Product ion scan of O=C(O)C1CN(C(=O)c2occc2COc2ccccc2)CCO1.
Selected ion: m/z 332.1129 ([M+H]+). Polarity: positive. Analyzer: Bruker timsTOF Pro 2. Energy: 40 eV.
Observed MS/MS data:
81.0337;3 (C5H5O+), 86.0603;3 (C4H8NO+), 109.0289;100 (C6H5O2+), 117.0706;4, 127.0545;7 (C10H7+), 129.0418;6 (C5H7NO3+), 145.0653;16 (C10H9O+), 162.0556;6 (C9H8NO2+), 173.0603;34 (C11H9O2+), 183.0450;4 (C12H7O2+), 201.0557;16 (C12H9O3+), 238.0718;15 (C11H12NO5+)
CCS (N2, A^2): 173.8
